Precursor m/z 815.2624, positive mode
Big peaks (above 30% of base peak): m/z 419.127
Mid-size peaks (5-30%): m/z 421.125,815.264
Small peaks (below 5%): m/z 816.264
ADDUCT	[2M+Na]+
FORMULA	C19H20N6O2S
INSTRUMENT	Bruker timsTOF Pro 2
COLLISION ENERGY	20 eV
CCS	283.8
